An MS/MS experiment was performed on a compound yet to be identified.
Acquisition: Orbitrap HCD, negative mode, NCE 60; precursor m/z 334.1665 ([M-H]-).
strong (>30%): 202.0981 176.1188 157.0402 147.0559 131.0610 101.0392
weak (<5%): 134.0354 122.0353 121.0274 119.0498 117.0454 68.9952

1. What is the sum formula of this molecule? C19H21N5O
2. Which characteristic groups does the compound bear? amide; benzene ring; pyrazole
3. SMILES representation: O=C(Cc1[nH]nc2ccccc12)Nc1cc(C2CC3CCC2C3)[nH]n1
